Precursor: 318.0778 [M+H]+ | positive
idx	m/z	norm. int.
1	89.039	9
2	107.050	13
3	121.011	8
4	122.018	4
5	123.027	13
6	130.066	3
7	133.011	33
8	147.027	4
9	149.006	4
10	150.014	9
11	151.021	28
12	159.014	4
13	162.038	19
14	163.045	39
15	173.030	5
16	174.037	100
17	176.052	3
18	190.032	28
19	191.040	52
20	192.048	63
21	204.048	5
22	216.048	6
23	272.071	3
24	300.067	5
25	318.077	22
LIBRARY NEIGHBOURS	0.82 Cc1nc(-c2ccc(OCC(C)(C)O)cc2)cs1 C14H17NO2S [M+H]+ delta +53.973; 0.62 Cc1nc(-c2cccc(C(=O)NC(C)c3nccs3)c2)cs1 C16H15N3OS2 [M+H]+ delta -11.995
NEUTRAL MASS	317.0697
FORMULA	C14H14F3NO2S
FRAGMENTS	192.048 C10H10NOS+; 191.040 C10H9NOS+; 174.037 C10H8NS+
NAME	4,4,4-trifluoro-1-[4-(2-methyl-1,3-thiazol-4-yl)phenoxy]butan-2-ol
SMILES	Cc1nc(-c2ccc(OCC(O)CC(F)(F)F)cc2)cs1
INSTRUMENT	Bruker timsTOF Pro 2
COLLISION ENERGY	40 eV
CCS	176.7
